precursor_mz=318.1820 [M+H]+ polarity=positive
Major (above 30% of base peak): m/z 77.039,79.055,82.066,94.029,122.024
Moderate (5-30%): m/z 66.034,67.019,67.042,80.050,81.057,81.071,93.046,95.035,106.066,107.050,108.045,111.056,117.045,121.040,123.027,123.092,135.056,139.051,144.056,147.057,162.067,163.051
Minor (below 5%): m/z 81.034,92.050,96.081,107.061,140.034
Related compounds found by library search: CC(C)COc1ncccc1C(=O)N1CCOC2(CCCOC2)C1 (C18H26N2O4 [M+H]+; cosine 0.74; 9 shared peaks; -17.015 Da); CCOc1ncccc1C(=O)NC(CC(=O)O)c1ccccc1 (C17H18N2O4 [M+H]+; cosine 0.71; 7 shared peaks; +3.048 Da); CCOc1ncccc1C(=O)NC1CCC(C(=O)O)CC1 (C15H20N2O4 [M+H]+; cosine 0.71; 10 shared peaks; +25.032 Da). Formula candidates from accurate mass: C17H23N3O3 (+2.5 ppm), C15H28NO4P (-2.7 ppm), C14H24F5NO (-9.7 ppm); 22 CHNOPSFCl formulas within 10 ppm. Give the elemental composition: C17H23N3O3. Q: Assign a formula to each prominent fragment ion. 122.024 C6H4NO2+; 117.045 C7H5N2+; 94.029 C5H4NO+; 82.066 C5H8N+; 80.050 C5H6N+; 79.055 C6H7+; 77.039 C6H5+; 66.034 C4H4N+. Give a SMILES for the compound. CCC(C)Oc1cc(C(=O)N2C3CCC2CC(=O)NC3)ccn1. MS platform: Bruker timsTOF Pro 2. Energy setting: 60 eV. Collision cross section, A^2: 175.8.
